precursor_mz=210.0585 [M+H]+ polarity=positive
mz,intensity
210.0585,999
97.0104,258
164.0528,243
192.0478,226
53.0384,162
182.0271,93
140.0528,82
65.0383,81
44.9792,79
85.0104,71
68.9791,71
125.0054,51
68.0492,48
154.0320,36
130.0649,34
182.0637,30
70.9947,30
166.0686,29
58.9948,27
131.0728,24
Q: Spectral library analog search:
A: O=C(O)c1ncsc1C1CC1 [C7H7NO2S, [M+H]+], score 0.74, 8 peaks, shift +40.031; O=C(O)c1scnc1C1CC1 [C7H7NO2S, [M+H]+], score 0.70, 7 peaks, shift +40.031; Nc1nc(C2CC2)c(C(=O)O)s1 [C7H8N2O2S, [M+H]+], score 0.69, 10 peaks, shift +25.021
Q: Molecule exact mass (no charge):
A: 209.0510
Q: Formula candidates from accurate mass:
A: C8H5F2N5 (-0.4 ppm), C10H11NO2S (+0.8 ppm), C7H12FNO3S (-4.6 ppm), C5H12ClN5S (+4.9 ppm)
Q: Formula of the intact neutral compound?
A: C10H11NO2S
Q: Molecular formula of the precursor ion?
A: C10H12NO2S+
Q: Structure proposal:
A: O=C(O)c1sc(C2CC2)nc1C1CC1
Q: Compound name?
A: dicyclopropyl-1,3-thiazole-5-carboxylic acid
Q: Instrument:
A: Orbitrap ID-X
Q: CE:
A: stepped or merged NCE 20/30/60
